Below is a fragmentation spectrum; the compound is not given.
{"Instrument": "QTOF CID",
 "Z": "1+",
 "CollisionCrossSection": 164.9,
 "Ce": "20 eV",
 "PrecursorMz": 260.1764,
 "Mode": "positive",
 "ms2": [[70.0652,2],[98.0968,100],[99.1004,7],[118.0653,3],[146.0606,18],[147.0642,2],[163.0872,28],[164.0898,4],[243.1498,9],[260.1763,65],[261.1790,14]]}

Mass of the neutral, [M+H]+ basis: 260.1764 - 1.0073 = 259.1691 Da
Candidates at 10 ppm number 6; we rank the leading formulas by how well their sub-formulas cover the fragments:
C15H21N3O +2.6 ppm, 86%
C12H22FN3O2 -1.9 ppm, 60%
C8H18FN9 +8.5 ppm, 55%
Best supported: C15H21N3O, mass error +2.6 ppm, RDBE 7.
Diagnostic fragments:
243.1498 C15H19N2O+, loss of ammonia (H3N)
163.0872 C9H11N2O+, loss of C6H11N
146.0606 C9H8NO+, loss of C6H14N2
98.0968 C6H12N+, loss of C9H10N2O
Substructure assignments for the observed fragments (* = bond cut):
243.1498 *CCCC(NC(=O)c1cccnc1C1CC1)C(*)C
163.0872 *NC(=O)c1cccnc1C1CC1
146.0606 *C(=O)c1cccnc1C1CC1
98.0968 *C1CCCNC1C
What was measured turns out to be CC1NCCCC1NC(=O)c1cccnc1C1CC1, i.e. C15H21N3O.
